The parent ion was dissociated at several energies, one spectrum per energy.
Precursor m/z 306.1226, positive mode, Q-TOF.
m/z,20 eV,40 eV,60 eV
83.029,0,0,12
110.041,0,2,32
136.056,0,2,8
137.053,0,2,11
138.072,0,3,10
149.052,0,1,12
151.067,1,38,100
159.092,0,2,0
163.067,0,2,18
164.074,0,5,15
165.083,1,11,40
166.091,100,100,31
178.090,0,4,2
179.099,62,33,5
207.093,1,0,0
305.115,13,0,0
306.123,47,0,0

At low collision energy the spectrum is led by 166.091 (C6H12F2N2O+); at high energy, 151.067 (C5H9F2N2O+) takes over.
Question: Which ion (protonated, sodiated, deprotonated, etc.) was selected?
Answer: [M+H]+
Question: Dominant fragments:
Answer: 305.115 C13H15F4N3O+; 166.091 C6H12F2N2O+; 165.083 C6H11F2N2O+; 164.074 C9H9FN2+; 163.067 C6H9F2N2O+; 151.067 C5H9F2N2O+; 149.052 C5H7F2N2O+; 138.072 C8H9FN+
Question: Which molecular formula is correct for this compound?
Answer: C13H15F4N3O
Question: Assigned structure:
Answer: CN1CCN(CC(=O)NCC(F)(F)F)c2ccc(F)cc21
